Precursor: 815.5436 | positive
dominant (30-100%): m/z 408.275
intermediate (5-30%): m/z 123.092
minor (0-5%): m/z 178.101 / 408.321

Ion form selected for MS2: [2M+H]+. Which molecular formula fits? C24H33N5O. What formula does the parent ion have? C48H67N10O2+. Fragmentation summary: 408.275 C24H34N5O+, 123.092 C7H11N2+. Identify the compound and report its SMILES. C(NC(=O)N1CCC2(CCN(Cc3ccccc3)CC2)C1)c1cnc2n1CCCC2. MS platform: Bruker timsTOF Pro 2. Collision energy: stepped 20/40/60 eV. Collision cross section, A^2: 284.1.
